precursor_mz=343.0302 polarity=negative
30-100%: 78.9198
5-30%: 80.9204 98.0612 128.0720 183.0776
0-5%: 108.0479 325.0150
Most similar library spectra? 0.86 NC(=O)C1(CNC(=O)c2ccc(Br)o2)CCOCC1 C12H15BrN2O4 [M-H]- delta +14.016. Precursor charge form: [M-H]-. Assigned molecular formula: C13H17BrN2O4. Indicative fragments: 78.9198 = bromide. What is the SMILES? C1(CNC(=O)c2oc(Br)cc2C)(C(N)=O)CCOCC1. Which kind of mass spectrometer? Bruker timsTOF Pro 2. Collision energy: 40 eV. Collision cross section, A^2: 172.1.
